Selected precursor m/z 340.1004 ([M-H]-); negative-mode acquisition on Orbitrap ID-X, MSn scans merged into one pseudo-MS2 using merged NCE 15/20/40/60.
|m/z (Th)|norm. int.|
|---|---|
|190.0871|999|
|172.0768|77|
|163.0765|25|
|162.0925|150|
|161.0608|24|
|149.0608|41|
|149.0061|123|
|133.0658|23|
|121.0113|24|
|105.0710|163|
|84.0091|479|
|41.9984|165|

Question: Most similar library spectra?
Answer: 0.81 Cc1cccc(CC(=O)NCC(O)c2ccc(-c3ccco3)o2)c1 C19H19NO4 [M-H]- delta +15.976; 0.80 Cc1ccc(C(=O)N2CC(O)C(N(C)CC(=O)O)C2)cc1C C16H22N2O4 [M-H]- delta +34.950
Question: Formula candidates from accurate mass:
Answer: C20H12FN5 (0.0 ppm), C14H26Cl2NO2P (-0.4 ppm), C19H19NO3S (-2.6 ppm), C13H24ClNO5S (+3.8 ppm); 37 CHNOPSFCl formulas within 5 ppm
Question: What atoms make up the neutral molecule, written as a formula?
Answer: C19H19NO3S
Question: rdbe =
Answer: 11
Question: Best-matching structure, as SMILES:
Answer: Cc1ccc(C(=O)NCC(O)c2cc(-c3ccco3)cs2)c(C)c1
